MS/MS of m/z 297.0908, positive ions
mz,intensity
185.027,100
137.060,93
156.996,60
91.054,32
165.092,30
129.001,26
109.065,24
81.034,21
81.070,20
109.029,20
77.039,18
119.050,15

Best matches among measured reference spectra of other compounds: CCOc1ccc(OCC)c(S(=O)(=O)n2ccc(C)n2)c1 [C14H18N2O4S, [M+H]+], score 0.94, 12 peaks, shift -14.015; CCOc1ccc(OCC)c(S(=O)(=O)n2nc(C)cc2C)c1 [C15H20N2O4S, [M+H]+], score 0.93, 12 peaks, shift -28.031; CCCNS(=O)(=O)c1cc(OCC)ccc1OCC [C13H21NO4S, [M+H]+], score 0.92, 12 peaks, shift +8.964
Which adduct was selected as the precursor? [M+H]+
Monoisotopic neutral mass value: 296.0831
Elemental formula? C13H16N2O4S
Structural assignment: CCOc1ccc(OCC)c(S(=O)(=O)n2cccn2)c1
MS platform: Bruker timsTOF Pro 2
CE: stepped 20/40/60 eV
CCS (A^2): 161.3
